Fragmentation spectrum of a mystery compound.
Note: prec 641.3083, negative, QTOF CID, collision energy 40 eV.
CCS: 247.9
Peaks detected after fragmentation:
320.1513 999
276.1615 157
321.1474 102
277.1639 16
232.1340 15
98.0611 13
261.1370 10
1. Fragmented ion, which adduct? [2M-H]-
2. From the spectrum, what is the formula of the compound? C17H23NO5
3. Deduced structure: COc1cc(C(=O)O)ccc1CCNC(=O)C1CC(C)OC1C
